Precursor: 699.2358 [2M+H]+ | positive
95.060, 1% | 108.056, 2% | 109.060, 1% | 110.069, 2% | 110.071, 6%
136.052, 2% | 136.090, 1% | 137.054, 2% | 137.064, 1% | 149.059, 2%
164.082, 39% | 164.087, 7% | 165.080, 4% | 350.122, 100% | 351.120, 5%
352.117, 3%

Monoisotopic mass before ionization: 349.1150. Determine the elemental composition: C16H14F3N5O. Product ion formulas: 350.122 C16H15F3N5O+, 164.082 C8H10N3O+, 110.071 C5H8N3+. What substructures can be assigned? lactam, aniline nitrogen, nitrile, benzene ring, pyrazole, trifluoromethyl. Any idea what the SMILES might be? Cn1cc(N2CCC(Nc3ccc(C(F)(F)F)cc3C#N)C2=O)cn1. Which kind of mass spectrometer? Bruker timsTOF Pro 2. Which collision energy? stepped 20/40/60 eV. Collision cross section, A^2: 241.4.
